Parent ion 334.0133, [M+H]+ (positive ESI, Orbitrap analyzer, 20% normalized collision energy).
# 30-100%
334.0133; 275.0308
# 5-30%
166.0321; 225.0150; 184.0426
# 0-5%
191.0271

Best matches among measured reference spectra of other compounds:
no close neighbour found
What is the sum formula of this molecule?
C14H11N3OS3
Peak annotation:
225.0150 C9H9N2OS2+
How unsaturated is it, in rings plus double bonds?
11
Name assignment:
7,8-dimethyl-2-(2-thienyl)-3H,9H-thieno[2',3':4,5]pyrimido[2,1-b][1,3,4]thiadiazin-9-one
Deduced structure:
Cc1sc2nc3n(c(=O)c2c1C)N=C(c1cccs1)CS3
